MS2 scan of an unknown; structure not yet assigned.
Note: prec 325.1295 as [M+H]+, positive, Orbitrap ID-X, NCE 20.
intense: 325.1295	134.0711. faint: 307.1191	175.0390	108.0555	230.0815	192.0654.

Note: [M+H]+ assumed; M = 325.1295 - 1.0073 = 324.1222 Da.
The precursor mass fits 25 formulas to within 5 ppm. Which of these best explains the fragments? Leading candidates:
C17H16N4O3 -0.1 ppm, 100%
C10H16N10OS -2.2 ppm, 100%
C12H19F3N4OS -2.9 ppm, 100%
C14H17FN4O4 -3.6 ppm, 100%
Equal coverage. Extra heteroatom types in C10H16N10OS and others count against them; C17H16N4O3 stands (-0.1 ppm, RDBE 12).
My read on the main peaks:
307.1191 C17H15N4O2+, loss of water (H2O)
175.0390 C10H7O3+, loss of C7H10N4
134.0711 C7H8N3+, loss of C10H9NO3
Proposed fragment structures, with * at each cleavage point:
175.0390 *C(=O)c1cc2cccc(OC)c2o1
134.0711 *C1CN(c2cnccn2)C1
Confirmed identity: 7-methoxy-N-[1-(pyrazin-2-yl)azetidin-3-yl]-1-benzofuran-2-carboxamide, C17H16N4O3, COc1cccc2cc(C(=O)NC3CN(c4cnccn4)C3)oc12
